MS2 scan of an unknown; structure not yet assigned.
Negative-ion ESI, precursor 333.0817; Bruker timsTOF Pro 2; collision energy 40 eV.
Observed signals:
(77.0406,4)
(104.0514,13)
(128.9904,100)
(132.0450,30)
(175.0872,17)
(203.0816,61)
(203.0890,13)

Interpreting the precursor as [M-H]- gives M = 333.0817 + 1.0073, i.e. 334.0890 Da.
Entry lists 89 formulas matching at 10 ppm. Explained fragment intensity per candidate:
C12H13F3N4O4 +0.3 ppm, 100%
C17H16ClFN2O2 +1.6 ppm, 100%
C10H18N6O3S2 +2.4 ppm, 100%
C12H17Cl2FN6 +4.2 ppm, 100%
Fragment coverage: C17H16ClFN2O2 equals C12H13F3N4O4. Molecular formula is C17H16ClFN2O2 (+1.6 ppm, RDBE 10).
Interpretation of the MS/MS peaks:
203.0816 C11H11N2O2-, loss of C6H4ClF
175.0872 C10H11N2O-, loss of C7H4ClFO
132.0450 C8H6NO-, loss of C9H9ClFNO
128.9904 C6H3ClF-, loss of C11H12N2O2
Substructure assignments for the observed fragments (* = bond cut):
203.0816 *C(=O)NCc1cccc(C(=O)NCC)c1
175.0872 *NCc1cccc(C(=O)NCC)c1
128.9904 *c1cc(Cl)ccc1F
Final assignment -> 5-chloro-N-{[3-(ethylcarbamoyl)phenyl]methyl}-2-fluorobenzamide, C17H16ClFN2O2, O=C(NCC)c1cccc(CNC(=O)c2cc(Cl)ccc2F)c1
